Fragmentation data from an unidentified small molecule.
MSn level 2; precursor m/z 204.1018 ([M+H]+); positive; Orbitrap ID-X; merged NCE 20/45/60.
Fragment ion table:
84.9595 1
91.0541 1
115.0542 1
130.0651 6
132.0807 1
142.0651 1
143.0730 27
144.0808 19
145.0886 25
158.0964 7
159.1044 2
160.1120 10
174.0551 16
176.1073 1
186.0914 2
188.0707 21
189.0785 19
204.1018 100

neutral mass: 203.0946
fragments: 189.0785 C11H11NO2+, 188.0707 C11H10NO2+, 145.0886 C10H11N+, 144.0808 C10H10N+, 143.0730 C10H9N+
formula: C12H13NO2
rdbe: 7
groups: carboxylic acid, benzene ring
smiles: CC1=Nc2cccc(C(=O)O)c2C1(C)C
